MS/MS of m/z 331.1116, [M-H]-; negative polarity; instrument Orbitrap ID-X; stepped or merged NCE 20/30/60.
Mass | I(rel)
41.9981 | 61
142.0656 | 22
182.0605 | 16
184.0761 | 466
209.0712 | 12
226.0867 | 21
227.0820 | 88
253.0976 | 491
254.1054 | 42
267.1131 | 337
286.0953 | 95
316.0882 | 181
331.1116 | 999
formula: C17H20N2O3S
precursor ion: C17H19N2O3S-
fragments: 316.0882 C16H16N2O3S-; 267.1131 C16H15N2O2-; 253.0976 C15H13N2O2-; 227.0820 C13H11N2O2-; 184.0761 C12H10NO-
groups: amide; benzene ring; pyridine
smiles: C(C)(C[S+](C)[O-])NC(=O)c1cc(-c2ccccc2)c(C)[nH]c1=O
